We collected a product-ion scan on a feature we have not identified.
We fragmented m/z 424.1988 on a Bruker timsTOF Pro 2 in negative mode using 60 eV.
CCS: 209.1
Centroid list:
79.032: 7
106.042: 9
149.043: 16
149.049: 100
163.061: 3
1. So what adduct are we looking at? [M+HCOO]-
2. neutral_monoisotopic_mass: 379.2008
3. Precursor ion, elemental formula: C22H26N5O4-
4. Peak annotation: 163.061 C7H7N4O-, 149.049 C6H5N4O-
5. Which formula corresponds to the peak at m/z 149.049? C6H5N4O-
6. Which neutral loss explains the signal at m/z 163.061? C15H19NO3
7. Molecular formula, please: C21H25N5O2
8. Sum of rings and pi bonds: 12
9. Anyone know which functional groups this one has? amide; benzene ring; pyrazole; pyrimidine
10. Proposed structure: Cn1ncc2c(=O)n(CC(=O)NC3CC(C)(C)CCc4ccccc43)cnc21
